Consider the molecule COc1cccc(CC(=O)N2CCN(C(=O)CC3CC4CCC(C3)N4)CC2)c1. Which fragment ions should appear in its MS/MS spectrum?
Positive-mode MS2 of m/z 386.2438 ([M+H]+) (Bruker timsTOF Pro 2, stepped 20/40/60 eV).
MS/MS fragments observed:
{386.245,100 (C22H32N3O3+);152.107,79 (C9H14NO+);87.092,19 (C4H11N2+);121.065,18 (C8H9O+);235.145,16 (C13H19N2O2+);93.070,8 (C7H9+);91.054,7 (C7H7+);369.217,6 (C22H29N2O3+);109.101,6 (C8H13+);109.065,6 (C7H9O+);81.070,6 (C6H9+);79.054,6 (C6H7+)}
Collision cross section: 183.8
